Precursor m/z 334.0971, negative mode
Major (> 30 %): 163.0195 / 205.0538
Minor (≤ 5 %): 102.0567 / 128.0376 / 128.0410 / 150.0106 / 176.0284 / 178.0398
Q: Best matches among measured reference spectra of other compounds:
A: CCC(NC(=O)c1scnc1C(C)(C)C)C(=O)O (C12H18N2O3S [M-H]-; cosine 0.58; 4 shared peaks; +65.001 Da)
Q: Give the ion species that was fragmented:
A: [M-H]-
Q: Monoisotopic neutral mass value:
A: 335.1037
Q: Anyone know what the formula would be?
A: C16H18ClN3O3
Q: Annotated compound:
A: 3-({7-chloro-1H,2H,3H,4H-pyrazino[1,2-a]indole-2-carbonyl}amino)-2-methylpropanoic acid
Q: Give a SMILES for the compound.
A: CC(CNC(=O)N1CCn2c(cc3ccc(Cl)cc32)C1)C(=O)O
Q: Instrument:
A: Bruker timsTOF Pro 2
Q: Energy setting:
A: 40 eV
Q: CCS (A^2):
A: 185.1
